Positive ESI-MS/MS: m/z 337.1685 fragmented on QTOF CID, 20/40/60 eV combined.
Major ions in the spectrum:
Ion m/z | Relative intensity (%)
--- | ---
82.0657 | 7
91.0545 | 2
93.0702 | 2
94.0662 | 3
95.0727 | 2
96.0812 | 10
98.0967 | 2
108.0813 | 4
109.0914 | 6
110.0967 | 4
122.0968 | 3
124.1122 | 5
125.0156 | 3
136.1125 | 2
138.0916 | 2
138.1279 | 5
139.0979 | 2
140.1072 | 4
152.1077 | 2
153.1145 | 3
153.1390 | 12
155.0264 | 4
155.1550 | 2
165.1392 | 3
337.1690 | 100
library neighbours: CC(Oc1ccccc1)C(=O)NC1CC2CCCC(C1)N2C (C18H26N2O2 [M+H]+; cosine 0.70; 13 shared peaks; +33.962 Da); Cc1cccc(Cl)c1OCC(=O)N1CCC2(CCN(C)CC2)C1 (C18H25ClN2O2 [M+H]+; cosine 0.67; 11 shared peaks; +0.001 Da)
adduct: [M+H]+
formula: C18H25ClN2O2
fragments: 153.1390 C9H17N2+; 96.0812 C6H10N+; 82.0657 C5H8N+
name: 2-(5-chloro-2-methylphenoxy)-1-{3-methyl-2,8-diazaspiro[4.5]decan-2-yl}ethan-1-one
smiles: Cc1ccc(Cl)cc1OCC(=O)N1CC2(CCNCC2)CC1C
